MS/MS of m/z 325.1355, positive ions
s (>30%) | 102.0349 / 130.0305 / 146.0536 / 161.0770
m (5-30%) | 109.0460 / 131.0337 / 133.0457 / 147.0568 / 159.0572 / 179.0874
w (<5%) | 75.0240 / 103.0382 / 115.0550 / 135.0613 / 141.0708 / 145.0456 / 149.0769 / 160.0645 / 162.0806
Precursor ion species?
[M+H]+
What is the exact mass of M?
324.1274
Candidate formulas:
C11H24N4O3S2 (-2.3 ppm), C19H17FN2O2 (+2.5 ppm), C17H22FO3P (-2.6 ppm), C10H20F4N2O5 (-8.1 ppm); 52 CHNOPSFCl formulas within 10 ppm
Formula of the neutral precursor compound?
C19H17FN2O2
Key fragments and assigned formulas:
161.0770 C11H10F+; 146.0536 C10H7F+; 133.0457 C9H6F+
What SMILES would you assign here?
c1cc(C2OCCC2CNC(=O)c2ccc(C#N)cc2)ccc1F
Instrument:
Bruker timsTOF Pro 2
Which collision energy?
20/40/60 eV combined
CCS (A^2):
183.0
